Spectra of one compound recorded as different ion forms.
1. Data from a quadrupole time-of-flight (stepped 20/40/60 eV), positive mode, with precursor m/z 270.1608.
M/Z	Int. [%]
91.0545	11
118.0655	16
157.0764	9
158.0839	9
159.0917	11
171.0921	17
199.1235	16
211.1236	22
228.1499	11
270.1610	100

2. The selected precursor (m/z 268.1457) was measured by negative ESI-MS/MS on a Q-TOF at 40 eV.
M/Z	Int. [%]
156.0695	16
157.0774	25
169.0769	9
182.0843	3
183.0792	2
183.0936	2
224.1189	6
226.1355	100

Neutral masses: 269.1535 from 270.1608 as [M+H]+, 269.1530 from 268.1457 as [M-H]-.
FORMULA: C16H19N3O
FRAGMENTS: from the [M-H]- precursor, 226.1355 C14H16N3-; 224.1189 C14H14N3-; 169.0769 C11H9N2-; 157.0774 C10H9N2-; 156.0695 C10H8N2-
SMILES: CC(=O)N1CCCC(c2nc(-c3ccccc3)c[nH]2)C1
NAME: 1-[3-(4-phenyl-1H-imidazol-2-yl)piperidin-1-yl]ethan-1-one
